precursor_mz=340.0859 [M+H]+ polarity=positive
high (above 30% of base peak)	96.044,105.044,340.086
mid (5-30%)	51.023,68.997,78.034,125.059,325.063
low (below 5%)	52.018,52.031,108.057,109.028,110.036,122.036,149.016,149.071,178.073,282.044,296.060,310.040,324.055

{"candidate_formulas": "C8H14F5N5O2S (-0.6 ppm), C16H13N5O2S (-1.1 ppm), C18H14ClN3O2 (+3.4 ppm), C13H19F2NO3S2 (+3.5 ppm), C17H14N3O3P (+4.0 ppm); 42 CHNOPSFCl formulas within 5 ppm", "formula": "C16H13N5O2S", "precursor_ion": "C16H14N5O2S+", "smiles": "COc1cc(OC)cc(-c2nn3c(-c4ccccn4)nnc3s2)c1", "instrument": "Orbitrap ID-X, MSn scans merged into one pseudo-MS2", "collision_energy": "merged NCE 20/40/45/60"}
